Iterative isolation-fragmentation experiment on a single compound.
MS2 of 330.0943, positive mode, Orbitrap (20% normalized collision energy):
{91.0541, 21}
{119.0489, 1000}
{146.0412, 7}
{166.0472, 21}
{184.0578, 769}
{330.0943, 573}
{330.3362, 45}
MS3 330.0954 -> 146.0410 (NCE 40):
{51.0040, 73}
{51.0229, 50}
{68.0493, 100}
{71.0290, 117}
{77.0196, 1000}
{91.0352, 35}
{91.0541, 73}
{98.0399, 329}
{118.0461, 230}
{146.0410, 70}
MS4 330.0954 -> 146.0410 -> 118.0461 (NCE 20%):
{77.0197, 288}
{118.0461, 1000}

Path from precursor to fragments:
C15H15F3NO4+ -(C9H9FO3)-> C6H6F2NO+ -(CO)-> C5H6F2N+
ADDUCT: [M+H]+
FORMULA: C15H14F3NO4
SMILES: O=C(C1COc2ccccc21)N1CCC(C(=O)O)(C(F)(F)F)C1
NAME: 1-(2,3-dihydro-1-benzofuran-3-carbonyl)-3-(trifluoromethyl)pyrrolidine-3-carboxylic acid
